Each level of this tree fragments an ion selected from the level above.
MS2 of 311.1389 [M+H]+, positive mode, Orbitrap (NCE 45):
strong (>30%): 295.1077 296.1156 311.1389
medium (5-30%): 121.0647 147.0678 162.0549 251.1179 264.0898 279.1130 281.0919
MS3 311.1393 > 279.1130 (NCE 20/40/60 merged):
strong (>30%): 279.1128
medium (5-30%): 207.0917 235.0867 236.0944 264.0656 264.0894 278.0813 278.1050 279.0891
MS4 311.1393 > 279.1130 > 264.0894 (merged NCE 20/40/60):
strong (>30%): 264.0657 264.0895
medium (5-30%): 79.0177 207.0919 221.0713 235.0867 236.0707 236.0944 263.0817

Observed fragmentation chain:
C18H19N2O3+ -(CH4O)-> C17H15N2O2+ -(CH3)-> C16H12N2O2+
Molecular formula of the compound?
C18H18N2O3
Structure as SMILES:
COc1ccc(-c2n[nH]c(C)c2-c2ccccc2OC)c(O)c1
